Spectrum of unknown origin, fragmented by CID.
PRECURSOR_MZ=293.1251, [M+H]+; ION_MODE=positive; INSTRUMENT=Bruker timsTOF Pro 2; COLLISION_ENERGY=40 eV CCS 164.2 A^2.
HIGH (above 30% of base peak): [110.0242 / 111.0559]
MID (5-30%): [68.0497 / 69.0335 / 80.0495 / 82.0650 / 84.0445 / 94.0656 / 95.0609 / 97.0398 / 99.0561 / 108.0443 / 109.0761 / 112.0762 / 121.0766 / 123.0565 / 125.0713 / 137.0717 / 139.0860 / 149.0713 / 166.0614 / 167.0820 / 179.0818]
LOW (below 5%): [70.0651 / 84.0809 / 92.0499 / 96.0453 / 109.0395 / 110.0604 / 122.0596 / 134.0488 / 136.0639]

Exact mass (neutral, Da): 292.1172. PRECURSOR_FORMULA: C13H17N4O4+. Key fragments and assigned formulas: 167.0820 C8H11N2O2+; 149.0713 C8H9N2O+; 111.0559 C5H7N2O+; 110.0242 C5H4NO2+; 99.0561 C4H7N2O+. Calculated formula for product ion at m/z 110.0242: C5H4NO2+. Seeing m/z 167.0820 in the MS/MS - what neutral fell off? C5H6N2O2. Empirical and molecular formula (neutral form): C13H16N4O4. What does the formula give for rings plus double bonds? 8. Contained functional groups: amide; pyrazole. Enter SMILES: Cc1conc1C(=O)NC1COCC1Oc1cnn(C)c1.
